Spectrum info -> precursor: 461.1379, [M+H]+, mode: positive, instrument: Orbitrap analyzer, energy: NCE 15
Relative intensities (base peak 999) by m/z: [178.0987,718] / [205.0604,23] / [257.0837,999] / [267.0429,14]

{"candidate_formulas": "C22H24N2O7S (+0.4 ppm), C10H24F4N8O4S2 (+1.8 ppm), C15H27ClF5N2O4P (-2.4 ppm); 167 CHNOPSFCl formulas within 5 ppm", "formula": "C22H24N2O7S", "name": "Apremilast", "smiles": "CCOc1cc(C(CS(C)(=O)=O)N2C(=O)c3cccc(NC(C)=O)c3C2=O)ccc1OC"}
